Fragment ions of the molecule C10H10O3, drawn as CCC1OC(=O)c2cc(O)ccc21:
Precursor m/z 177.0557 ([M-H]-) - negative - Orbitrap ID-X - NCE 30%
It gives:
177.0556 6
133.0655 100
132.0580 7
